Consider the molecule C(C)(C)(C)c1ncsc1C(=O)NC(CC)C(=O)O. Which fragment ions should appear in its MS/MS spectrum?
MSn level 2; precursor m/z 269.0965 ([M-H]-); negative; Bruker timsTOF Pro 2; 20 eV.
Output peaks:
mz:
113.042; 128.035; 140.054; 198.096; 225.107; 269.096
relative abundance:
199; 490; 489; 94; 65; 999
